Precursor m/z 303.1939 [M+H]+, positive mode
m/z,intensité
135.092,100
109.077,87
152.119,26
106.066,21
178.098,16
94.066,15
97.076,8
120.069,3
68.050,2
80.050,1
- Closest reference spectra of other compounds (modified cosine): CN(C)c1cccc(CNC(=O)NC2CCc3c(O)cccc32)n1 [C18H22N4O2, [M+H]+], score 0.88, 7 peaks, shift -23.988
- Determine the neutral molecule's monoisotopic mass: 302.1855
- Top-ranked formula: C15H22N6O
- Formula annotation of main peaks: 178.098 C9H12N3O+, 152.119 C8H14N3+, 135.092 C8H11N2+, 120.069 C7H8N2+, 109.077 C6H9N2+, 106.066 C7H8N+, 97.076 C5H9N2+, 94.066 C6H8N+
- Give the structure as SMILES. Cc1n[nH]c(C)c1CNC(=O)NCc1cccc(N(C)C)n1
- Which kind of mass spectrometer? Bruker timsTOF Pro 2
- Collision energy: 40 eV
